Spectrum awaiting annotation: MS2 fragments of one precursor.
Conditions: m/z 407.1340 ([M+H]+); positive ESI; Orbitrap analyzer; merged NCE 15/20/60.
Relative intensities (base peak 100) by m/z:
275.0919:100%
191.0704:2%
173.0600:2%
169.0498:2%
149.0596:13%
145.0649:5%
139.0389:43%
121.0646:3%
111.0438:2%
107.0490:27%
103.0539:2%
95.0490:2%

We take [M+H]+, so the intact neutral weighs 407.1340 - 1.0073 = 406.1267 Da.
92 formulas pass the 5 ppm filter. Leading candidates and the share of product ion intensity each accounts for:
C15H19N8O4P +0.1 ppm, 100%
C20H22O9 +0.8 ppm, 100%
C21H26O4S2 -1.3 ppm, 100%
Result: C20H22O9 (+0.8 ppm, RDBE 10). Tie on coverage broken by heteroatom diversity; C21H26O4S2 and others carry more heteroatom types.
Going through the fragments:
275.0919 C15H15O5+, loss of an anhydropentose (C5H8O4)
149.0596 C9H9O2+, loss of C11H14O7
139.0389 C7H7O3+, loss of C13H16O6
121.0646 C8H9O+, loss of C12H14O8
107.0490 C7H7O+, loss of C13H16O8; hydroxybenzyl
The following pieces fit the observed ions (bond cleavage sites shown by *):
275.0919 *Oc1cc(O)c2c(c1)OC(c1ccc(O)cc1)C(O)C2
149.0596 *CC(O)C(*)c1ccc(O)cc1
107.0490 *C(*)c1ccc(O)cc1
State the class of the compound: Phenylpropanoids and polyketides > Flavonoids > Flavonoid glycosides
Our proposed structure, OCC1OC(Oc2cc(O)c3c(c2)OC(c2ccc(O)cc2)C(O)C3)C(O)C1O, matches the formula C20H22O9.
